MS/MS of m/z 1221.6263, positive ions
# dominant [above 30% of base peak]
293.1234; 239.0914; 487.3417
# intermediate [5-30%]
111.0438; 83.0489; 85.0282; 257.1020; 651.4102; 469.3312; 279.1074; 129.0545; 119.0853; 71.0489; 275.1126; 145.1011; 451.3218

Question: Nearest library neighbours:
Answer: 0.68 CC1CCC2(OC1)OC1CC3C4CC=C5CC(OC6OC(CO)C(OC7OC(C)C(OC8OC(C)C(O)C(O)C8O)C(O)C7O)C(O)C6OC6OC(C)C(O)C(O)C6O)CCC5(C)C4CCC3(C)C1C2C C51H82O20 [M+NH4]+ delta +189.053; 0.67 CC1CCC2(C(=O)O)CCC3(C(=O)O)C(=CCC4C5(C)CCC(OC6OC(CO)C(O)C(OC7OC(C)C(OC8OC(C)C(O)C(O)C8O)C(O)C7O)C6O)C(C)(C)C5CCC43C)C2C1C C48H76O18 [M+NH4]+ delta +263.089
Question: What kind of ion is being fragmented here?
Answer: [M+H]+
Question: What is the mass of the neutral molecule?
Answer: 1220.6190
Question: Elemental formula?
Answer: C59H96O26
Question: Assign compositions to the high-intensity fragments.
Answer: 293.1234 C12H21O8+, 239.0914 C12H15O5+, 111.0438 C6H7O2+
Question: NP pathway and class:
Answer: Terpenoids > Triterpenoids
Question: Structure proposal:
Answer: CC1OC(OC2C(O)COC(OC3C(C)OC(OC4C(OC(=O)C56CCC(C)(C)CC5C5=CCC7C8(C)CC(O)C(OC9OC(C)C(O)C(O)C9O)C(C)(CO)C8CCC7(C)C5(C)CC6O)OC(C)C(O)C4O)C(O)C3O)C2O)C(O)C(O)C1O
Question: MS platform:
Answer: Orbitrap ID-X, MSn scans merged into one pseudo-MS2
Question: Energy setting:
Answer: merged NCE 15/20/40/60
